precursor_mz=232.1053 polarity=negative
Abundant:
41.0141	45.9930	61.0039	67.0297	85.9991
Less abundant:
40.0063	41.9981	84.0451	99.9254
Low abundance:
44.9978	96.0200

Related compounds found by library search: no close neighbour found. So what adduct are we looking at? [M-H]-. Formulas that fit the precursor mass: C7H15N5O4 (+0.7 ppm), C8H11N9 (-5.0 ppm). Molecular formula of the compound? C7H15N5O4. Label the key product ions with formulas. 85.9991 CN3O2-, 67.0297 C3H3N2-, 61.0039 HN2O2-, 45.9930 NO2-, 41.0141 CHN2-. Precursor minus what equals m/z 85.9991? C6H14N2O2. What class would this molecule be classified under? Carboxylic acids and derivatives / Amino acids, peptides, and analogues. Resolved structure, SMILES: COC(=O)C(N)CCCN=C(N)N[N+](=O)[O-]. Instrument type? Orbitrap ID-X. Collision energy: NCE 60%.
